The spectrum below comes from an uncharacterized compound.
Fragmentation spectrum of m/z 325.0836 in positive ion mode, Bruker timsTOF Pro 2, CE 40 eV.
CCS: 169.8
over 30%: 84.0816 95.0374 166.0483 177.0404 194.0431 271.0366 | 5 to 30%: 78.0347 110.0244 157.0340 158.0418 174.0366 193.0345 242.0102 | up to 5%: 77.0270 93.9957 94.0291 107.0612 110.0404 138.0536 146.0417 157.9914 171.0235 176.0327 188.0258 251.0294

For [M+H]+ the neutral molecule weighs 325.0836 - 1.0073 = 324.0763.
Candidates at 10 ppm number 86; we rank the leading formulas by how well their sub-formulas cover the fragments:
C12H15F3N2O3S +2.4 ppm, 100%
C10H12N8O3S +3.1 ppm, 99%
C9H16F4N2O4S -1.1 ppm, 97%
Fragments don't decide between C12H15F3N2O3S and C10H12N8O3S here. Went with C12H15F3N2O3S (+2.4 ppm, RDBE 5).
Product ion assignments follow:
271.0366 C8H10F3N2O3S+, loss of C4H6
242.0102 C7H7F3NO3S+, loss of C5H9N
188.0258 C6H8N2O3S+, loss of C6H8F3
176.0327 C7H5F3NO+, loss of C5H11NO2S
84.0816 C5H10N+, loss of C7H6F3NO3S
Bond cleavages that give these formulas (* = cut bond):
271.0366 *N(C)S(=O)(=O)c1ccc(OCC(F)(F)F)nc1
242.0102 *S(=O)(=O)c1ccc(OCC(F)(F)F)nc1
188.0258 *Oc1ccc(S(=O)(=O)N(*)C)cn1
176.0327 *c1ccc(OCC(F)(F)F)nc1
Everything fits CN(C1CCC1)S(=O)(=O)c1ccc(OCC(F)(F)F)nc1, a C12H15F3N2O3S molecule.
